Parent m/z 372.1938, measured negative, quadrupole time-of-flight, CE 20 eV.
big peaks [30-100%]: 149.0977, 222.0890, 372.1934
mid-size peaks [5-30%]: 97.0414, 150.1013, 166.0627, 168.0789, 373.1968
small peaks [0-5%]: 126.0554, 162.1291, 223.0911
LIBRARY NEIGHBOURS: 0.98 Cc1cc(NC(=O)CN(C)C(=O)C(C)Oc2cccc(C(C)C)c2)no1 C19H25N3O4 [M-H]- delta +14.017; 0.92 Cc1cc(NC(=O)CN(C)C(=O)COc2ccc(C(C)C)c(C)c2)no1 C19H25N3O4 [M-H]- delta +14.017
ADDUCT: [M-H]-
FORMULA: C20H27N3O4
FRAGMENTS: 222.0890 C10H12N3O3-; 149.0977 C10H13O-; 97.0414 C4H5N2O-
SMILES: Cc1cc(NC(=O)CN(C)C(=O)C(C)Oc2ccc(C(C)(C)C)cc2)no1
